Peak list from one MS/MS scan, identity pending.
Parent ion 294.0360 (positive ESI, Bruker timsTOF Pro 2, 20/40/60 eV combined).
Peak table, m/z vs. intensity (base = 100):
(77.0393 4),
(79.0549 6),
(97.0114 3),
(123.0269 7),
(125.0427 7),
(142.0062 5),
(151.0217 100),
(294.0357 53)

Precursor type [M+H]+; M(neutral) = 294.0360 - 1.0073 = 293.0287 Da.
Accurate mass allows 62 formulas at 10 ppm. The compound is C14H12ClNO2S (+3.4 ppm, 9 rings plus double bonds).
Fragments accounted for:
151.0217 C8H7OS+, loss of C6H6ClNO
142.0062 C6H5ClNO+, loss of C8H8OS
125.0427 C7H9S+, loss of C7H4ClNO2
123.0269 C7H7S+, loss of C7H6ClNO2
77.0393 C6H5+, loss of C8H8ClNO2S; phenyl
Correct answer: O=C(Nc1ccc(O)c(Cl)c1)c1cc2c(s1)CCC2 with formula C14H12ClNO2S
